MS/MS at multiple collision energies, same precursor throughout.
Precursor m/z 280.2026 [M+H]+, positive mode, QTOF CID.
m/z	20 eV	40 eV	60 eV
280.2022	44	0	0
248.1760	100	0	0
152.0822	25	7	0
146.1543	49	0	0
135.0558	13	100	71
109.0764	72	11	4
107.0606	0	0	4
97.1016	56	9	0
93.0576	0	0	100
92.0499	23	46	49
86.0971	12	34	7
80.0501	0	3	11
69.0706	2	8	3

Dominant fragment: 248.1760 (C14H22N3O+) at low energy, 93.0576 (C6H7N+) at high energy.
1. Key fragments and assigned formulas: 248.1760 C14H22N3O+; 152.0822 C7H10N3O+; 146.1543 C8H20NO+; 135.0558 C7H7N2O+; 109.0764 C6H9N2+; 97.1016 C7H13+; 93.0576 C6H7N+; 92.0499 C6H6N+
2. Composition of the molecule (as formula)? C15H25N3O2
3. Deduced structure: COCCC(NC(=O)NCc1cccnc1)C(C)(C)C
